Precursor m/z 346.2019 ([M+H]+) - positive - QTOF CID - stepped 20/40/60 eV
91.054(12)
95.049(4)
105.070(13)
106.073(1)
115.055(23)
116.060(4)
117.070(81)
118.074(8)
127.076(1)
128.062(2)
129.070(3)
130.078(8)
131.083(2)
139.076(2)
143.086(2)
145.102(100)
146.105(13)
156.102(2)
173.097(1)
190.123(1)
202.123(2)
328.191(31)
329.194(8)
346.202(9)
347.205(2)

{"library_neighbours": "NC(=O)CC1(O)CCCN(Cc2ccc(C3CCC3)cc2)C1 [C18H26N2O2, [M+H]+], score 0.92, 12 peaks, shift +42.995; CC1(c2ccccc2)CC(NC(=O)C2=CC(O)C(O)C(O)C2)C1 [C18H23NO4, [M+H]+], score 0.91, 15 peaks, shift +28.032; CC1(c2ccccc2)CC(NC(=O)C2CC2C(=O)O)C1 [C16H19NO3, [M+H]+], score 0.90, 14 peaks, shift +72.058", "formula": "C20H27NO4", "rdbe": "8", "smiles": "Cc1ccccc1C1(C(=O)NCC(C(=O)O)C2CCOCC2)CCC1"}
